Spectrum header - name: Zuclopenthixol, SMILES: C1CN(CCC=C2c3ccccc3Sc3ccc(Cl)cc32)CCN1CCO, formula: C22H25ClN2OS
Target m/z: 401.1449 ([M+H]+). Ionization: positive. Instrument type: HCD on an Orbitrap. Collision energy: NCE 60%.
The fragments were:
# major [over 30%]
231.003 [C13H8ClS+] / 97.076 [C5H9N2+] / 221.042 [C15H9S+] / 100.075 [C5H10NO+] / 235.058 [C16H11S+] / 139.123 [C8H15N2+] / 236.066 [C16H12S+] / 238.055 [C16H11Cl+]
# moderate [5 to 30%]
70.065 [C4H8N+] / 82.065 [C5H8N+] / 271.035 [C16H12ClS+] / 128.094 [C6H12N2O+] / 96.081 [C6H10N+] / 56.049 [C3H6N+] / 68.049 [C4H6N+] / 234.050 [C16H10S+]
